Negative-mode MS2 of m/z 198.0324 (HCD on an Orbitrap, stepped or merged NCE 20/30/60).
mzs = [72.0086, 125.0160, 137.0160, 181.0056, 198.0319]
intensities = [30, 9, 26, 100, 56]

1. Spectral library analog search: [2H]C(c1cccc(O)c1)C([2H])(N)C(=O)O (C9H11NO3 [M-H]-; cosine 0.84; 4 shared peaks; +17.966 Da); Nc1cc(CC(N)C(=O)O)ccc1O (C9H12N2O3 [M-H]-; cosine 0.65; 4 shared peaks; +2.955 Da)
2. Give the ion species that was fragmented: [M-H]-
3. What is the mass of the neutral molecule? 199.0400
4. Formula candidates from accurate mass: C8H10NO3P (-0.8 ppm), C9H10ClNO2 (-1.7 ppm), C4H11Cl2N5 (+2.6 ppm), C5H8F3N3S (+2.9 ppm); 5 CHNOPSFCl formulas within 5 ppm
5. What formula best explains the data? C9H10ClNO2
6. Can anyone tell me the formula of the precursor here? C9H9ClNO2-
7. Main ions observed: 181.0056 C9H6ClO2-; 137.0160 C8H6Cl-; 125.0160 C7H6Cl-; 72.0086 C2H2NO2-
8. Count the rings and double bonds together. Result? 5
9. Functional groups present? carboxylic acid; primary amine; benzene ring; aryl chloride
10. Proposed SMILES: NC(Cc1ccc(Cl)cc1)C(=O)O
11. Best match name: Fenclonine
